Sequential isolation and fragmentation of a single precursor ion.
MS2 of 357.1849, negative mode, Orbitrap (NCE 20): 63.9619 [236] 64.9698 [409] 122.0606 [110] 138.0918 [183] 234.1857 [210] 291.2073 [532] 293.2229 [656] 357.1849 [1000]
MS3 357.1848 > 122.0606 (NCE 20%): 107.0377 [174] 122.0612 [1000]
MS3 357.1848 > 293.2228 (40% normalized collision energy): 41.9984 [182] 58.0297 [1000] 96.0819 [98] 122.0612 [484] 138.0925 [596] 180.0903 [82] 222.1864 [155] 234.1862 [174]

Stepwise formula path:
C17H29N2O4S- -(C10H21NO3S)-> C7H8NO-
C17H29N2O4S- -(O2S)-> C17H29N2O2-
What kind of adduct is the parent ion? [M-H]-
Elemental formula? C17H30N2O4S
Which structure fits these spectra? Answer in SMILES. CC(=O)N1CC2(C1)C(C(=O)NC(C)(C)CC(C)(C)C)CCS2(=O)=O
Best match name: 2-acetyl-5,5-dioxo-N-(2,4,4-trimethylpentan-2-yl)-5lambda6-thia-2-azaspiro[3.4]octane-8-carboxamide
